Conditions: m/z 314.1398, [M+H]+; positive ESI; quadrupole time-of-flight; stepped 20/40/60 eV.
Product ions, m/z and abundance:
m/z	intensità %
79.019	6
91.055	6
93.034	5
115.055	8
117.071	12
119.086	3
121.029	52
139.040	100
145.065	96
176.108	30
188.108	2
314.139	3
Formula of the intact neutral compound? C18H19NO4
Detected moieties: carboxylic acid, amide, benzene ring, furan
What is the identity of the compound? 5-{[1-(2,3-dihydro-1H-inden-5-yl)-N-methylformamido]methyl}-2-methylfuran-3-carboxylic acid
What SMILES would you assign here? Cc1oc(CN(C)C(=O)c2ccc3c(c2)CCC3)cc1C(=O)O
